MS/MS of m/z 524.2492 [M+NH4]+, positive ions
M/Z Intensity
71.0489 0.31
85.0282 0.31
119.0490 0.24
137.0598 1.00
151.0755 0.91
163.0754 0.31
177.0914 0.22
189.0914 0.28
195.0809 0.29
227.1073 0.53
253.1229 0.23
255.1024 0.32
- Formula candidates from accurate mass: C28H37ClFO3P (+0.2 ppm), C26H34O10 (+0.3 ppm), C21H35ClN4O8 (+2.0 ppm), C18H32F2N10OS2 (-3.2 ppm); 155 CHNOPSFCl formulas within 5 ppm
- Which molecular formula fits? C26H34O10
- What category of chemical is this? Phenylpropanoids and polyketides > 2-arylbenzofuran flavonoids
- Natural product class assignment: Shikimates and Phenylpropanoids > Lignans
- Can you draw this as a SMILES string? COc1cc(C2Oc3c(OC)cc(CCCO)cc3C2CO)ccc1OC1OC(C)C(O)C(O)C1O
- Compound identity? Icariside E4
- Which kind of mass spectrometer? Orbitrap ID-X
- Collision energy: 60% (normalized)
